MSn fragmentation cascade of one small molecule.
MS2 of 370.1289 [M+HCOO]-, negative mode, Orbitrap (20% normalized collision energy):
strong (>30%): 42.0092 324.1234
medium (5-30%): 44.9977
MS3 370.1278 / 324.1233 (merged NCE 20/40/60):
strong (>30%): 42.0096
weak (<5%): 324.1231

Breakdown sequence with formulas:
C15H21ClN5O4-, minus CH2O2 gives C14H19ClN5O2-
Molecular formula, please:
C14H20ClN5O2
Report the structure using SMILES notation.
CCCCn1nnnc1NCc1cc(Cl)c(OC)c(OC)c1
